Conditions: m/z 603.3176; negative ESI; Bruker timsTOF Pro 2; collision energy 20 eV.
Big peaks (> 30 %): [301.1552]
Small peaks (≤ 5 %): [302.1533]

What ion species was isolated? [2M-H]-
Mass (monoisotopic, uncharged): 302.1630
Candidate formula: C17H22N2O3
Which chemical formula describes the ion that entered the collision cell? C34H43N4O6-
Which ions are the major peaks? 301.1552 C17H21N2O3-
